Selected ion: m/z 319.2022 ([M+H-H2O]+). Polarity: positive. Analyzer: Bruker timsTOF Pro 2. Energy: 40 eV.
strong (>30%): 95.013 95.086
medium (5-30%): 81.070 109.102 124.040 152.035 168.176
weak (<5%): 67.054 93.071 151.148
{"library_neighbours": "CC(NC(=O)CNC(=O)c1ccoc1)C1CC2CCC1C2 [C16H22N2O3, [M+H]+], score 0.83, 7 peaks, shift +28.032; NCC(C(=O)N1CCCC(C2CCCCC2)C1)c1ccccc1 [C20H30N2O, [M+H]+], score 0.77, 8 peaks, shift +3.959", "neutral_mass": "336.2049", "candidate_formulas": "C11H28N8O2S (-0.3 ppm), C18H28N2O4 (+1.7 ppm), C16H30F2N2OS (+2.4 ppm), C21H27F3 (-3.0 ppm), C16H25FN6O (-5.6 ppm); 24 CHNOPSFCl formulas within 10 ppm", "formula": "C18H28N2O4", "fragments": "168.176 C11H22N+, 124.040 C6H6NO2+, 95.086 C7H11+, 95.013 C5H3O2+, 81.070 C6H9+", "groups": "amide, alcohol, furan", "smiles": "c1cocc1C(=O)NCC(=O)NCC1(O)CCC(C(C)(C)C)CC1"}
